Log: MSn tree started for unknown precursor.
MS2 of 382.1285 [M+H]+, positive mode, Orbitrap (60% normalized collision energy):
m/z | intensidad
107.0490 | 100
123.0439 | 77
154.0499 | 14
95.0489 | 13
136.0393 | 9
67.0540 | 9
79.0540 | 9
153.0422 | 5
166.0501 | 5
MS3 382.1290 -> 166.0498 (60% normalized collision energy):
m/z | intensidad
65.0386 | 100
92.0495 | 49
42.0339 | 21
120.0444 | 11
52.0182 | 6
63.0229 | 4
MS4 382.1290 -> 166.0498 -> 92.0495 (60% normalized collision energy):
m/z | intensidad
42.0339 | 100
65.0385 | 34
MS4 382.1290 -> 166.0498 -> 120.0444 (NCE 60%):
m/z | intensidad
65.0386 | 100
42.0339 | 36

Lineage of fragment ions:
C21H20NO6+ -(C13H12O3)-> C8H8NO3+ -(C2H2O3)-> C6H6N+
C21H20NO6+ -(C13H12O3)-> C8H8NO3+ -(CH2O2)-> C7H6NO+
Predicted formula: C21H19NO6
Putative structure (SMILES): O=C(O)c1cc(N(Cc2ccccc2O)Cc2cc(O)ccc2O)ccc1O
Name: Lavendustin A
